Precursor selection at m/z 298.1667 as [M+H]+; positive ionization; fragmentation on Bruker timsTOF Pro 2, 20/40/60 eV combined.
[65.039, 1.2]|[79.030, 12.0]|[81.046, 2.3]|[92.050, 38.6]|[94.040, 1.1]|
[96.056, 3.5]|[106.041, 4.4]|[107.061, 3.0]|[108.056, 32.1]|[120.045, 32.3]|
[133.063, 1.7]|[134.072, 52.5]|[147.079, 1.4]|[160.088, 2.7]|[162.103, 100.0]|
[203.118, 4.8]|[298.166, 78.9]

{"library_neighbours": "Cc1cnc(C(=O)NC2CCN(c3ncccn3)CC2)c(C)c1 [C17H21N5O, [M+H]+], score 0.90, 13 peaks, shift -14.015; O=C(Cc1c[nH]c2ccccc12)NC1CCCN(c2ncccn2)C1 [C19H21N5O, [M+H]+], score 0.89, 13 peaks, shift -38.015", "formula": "C16H19N5O", "fragments": "162.103 C9H12N3+, 134.072 C7H8N3+, 92.050 C6H6N+", "groups": "amide, pyridine, piperidine, pyrimidine", "smiles": "Cc1ccc(C(=O)NC2CCCN(c3ncccn3)C2)cn1"}
